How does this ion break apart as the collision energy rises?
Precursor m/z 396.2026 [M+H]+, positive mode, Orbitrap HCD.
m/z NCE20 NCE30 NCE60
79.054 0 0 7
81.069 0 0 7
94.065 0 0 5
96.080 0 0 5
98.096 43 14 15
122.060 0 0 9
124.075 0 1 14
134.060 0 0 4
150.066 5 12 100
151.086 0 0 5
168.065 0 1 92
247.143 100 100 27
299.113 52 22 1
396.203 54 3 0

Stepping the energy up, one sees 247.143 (C14H19N2O2+) lose its lead to 150.066 (C7H8N3O+).
Give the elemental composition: C21H25N5O3
SMILES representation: C1CN(C(=O)c2noc3c2CCCC3)CCC1COc1ccc2nc(C)cn2n1
